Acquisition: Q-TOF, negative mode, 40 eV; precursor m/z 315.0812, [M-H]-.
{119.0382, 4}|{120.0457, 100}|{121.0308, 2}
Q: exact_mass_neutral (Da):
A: 316.0882
Q: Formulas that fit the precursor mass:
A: C16H16N2O3S (+1.0 ppm), C9H10F6N6 (+4.3 ppm), C12H16N2O8 (-6.9 ppm); 64 CHNOPSFCl formulas within 10 ppm
Q: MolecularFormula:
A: C16H16N2O3S
Q: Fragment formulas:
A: 120.0457 C7H6NO-, 119.0382 C7H5NO-
Q: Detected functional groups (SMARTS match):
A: carboxylic acid, amide, benzene ring, thiazole
Q: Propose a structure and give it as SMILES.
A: Cc1cnc(C(NC(=O)c2ccc(C(=O)O)cc2)C2CC2)s1
Q: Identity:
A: 4-{[cyclopropyl(5-methyl-1,3-thiazol-2-yl)methyl]carbamoyl}benzoic acid
